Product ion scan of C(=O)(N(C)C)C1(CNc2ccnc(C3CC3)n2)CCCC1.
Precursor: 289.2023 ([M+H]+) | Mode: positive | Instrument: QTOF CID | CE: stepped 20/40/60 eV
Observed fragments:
148.0872   1000 / 289.2024   827 / 244.1446   773 / 216.1496   383 / 136.0872   207 / 119.0607   143 / 154.1231   67 / 72.0449   54
CCS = 173.4
